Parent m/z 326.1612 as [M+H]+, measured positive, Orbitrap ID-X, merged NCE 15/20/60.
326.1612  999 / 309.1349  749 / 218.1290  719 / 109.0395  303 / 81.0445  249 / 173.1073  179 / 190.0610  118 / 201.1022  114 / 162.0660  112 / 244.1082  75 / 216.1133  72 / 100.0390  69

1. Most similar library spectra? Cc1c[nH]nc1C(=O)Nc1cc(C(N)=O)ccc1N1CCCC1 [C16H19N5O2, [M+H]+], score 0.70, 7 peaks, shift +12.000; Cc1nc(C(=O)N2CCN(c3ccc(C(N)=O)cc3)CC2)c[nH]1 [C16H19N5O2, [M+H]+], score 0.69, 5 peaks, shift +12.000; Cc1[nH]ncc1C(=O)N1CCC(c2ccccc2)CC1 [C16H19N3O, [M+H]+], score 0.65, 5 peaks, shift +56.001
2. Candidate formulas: C17H19N5O2 (+0.1 ppm), C9H21ClFN9O (-0.7 ppm), C12H20ClN9 (+2.8 ppm), C11H25Cl2N7 (-2.8 ppm); 16 CHNOPSFCl formulas within 5 ppm
3. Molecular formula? C17H19N5O2
4. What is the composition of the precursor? C17H20N5O2+
5. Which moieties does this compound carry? amide, aniline nitrogen, benzene ring, piperidine
6. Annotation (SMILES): NC(=O)c1ccc(N2CCCCC2)c(NC(=O)c2ccnnc2)c1
